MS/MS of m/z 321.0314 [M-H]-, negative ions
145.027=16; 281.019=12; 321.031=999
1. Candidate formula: C15H9F3N2OS
2. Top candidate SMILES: O=C(Nc1nc2ccccc2s1)c1ccccc1C(F)(F)F
3. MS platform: Orbitrap ID-X
4. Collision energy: NCE 20
